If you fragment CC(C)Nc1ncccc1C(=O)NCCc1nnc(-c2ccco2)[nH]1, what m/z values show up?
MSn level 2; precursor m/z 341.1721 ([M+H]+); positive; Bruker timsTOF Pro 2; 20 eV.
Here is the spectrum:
LARGE: 163.0873 [C9H11N2O+],341.1727 [C17H21N6O2+] | MEDIUM: 121.0402 [C6H5N2O+],137.1079 [C8H13N2+],145.0768 [C9H9N2+],299.1256 [C14H15N6O2+] | SMALL: 179.0934 [C8H11N4O+],205.0726 [C9H9N4O2+]
Collision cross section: 186.7
